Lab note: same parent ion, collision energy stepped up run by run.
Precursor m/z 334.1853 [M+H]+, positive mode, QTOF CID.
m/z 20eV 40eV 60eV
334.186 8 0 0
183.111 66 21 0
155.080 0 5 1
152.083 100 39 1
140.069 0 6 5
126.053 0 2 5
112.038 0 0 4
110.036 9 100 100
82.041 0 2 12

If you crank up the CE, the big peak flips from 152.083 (C7H10N3O+) to 110.036 (C4H4N3O+).
Which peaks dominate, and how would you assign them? 183.111 C7H14F3N2+; 152.083 C7H10N3O+; 110.036 C4H4N3O+. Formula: C14H22F3N5O. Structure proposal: CC(C)n1ccc(NC(=O)N2CCCN(CC(F)(F)F)CC2)n1.
